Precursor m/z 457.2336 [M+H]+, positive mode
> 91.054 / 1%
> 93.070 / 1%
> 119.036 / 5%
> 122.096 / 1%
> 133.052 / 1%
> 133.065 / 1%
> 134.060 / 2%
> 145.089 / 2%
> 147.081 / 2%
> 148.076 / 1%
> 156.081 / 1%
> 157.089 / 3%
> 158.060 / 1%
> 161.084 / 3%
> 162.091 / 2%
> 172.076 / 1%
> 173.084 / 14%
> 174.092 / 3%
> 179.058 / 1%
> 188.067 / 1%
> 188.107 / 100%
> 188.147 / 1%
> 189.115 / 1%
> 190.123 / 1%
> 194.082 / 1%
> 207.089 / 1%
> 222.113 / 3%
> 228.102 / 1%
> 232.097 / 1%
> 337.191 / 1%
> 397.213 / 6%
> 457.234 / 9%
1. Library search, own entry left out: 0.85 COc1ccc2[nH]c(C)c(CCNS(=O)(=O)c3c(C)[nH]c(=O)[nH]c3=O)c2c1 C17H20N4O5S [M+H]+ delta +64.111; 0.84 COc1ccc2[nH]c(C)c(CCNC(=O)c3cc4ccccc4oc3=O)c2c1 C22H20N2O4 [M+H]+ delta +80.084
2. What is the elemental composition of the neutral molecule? C25H32N2O6
3. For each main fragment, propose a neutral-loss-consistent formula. 397.213 C23H29N2O4+; 188.107 C12H14NO+; 174.092 C11H12NO+; 173.084 C11H11NO+; 157.089 C11H11N+; 119.036 C7H5NO+
4. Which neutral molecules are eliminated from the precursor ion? C2H4O2 (acetic acid) to 397.213
5. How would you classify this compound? Plumeran-type alkaloids
6. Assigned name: Vindoline
7. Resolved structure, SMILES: CCC12C=CCN3CCC4(c5ccc(OC)cc5N(C)C4C(O)(C(=O)OC)C1OC(C)=O)C32
8. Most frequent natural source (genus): Catharanthus
9. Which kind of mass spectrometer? Orbitrap ID-X
10. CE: stepped or merged NCE 20/30/60
